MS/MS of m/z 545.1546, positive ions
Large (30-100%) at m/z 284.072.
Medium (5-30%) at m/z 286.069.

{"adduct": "[2M+Na]+", "neutral_mass": "261.0823", "formula": "C14H15NO2S", "fragments": "284.072 C14H15NNaO2S+", "instrument": "Bruker timsTOF Pro 2", "collision_energy": "40 eV", "ccs": "237.4"}
